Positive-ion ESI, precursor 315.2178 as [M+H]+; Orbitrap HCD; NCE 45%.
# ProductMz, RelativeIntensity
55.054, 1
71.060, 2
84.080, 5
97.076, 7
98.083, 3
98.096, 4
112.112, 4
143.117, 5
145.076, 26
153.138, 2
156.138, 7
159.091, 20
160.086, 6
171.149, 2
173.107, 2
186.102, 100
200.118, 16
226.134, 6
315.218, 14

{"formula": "C18H26N4O", "smiles": "Cc1ccc2ncnc(N3CCN(CC(C)(C)O)CC3C)c2c1", "name": "2-methyl-1-[3-methyl-4-(6-methylquinazolin-4-yl)piperazin-1-yl]propan-2-ol"}
